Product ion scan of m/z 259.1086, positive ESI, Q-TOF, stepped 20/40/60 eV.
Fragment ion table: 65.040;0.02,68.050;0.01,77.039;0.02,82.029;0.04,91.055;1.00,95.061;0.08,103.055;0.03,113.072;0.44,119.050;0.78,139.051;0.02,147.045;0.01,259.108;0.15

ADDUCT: [M+H]+
NEUTRAL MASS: 258.1004
PRECURSOR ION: C14H15N2O3+
FRAGMENTS: 119.050 C8H7O+; 113.072 C5H9N2O+; 91.055 C7H7+
DIAGNOSTIC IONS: 91.055 = benzyl/tropylium
FORMULA: C14H14N2O3
RDBE: 9
GROUPS: amide, alcohol, nitrile, benzene ring
SMILES: N#CCC1(O)CN(C(=O)C2Cc3ccccc3O2)C1
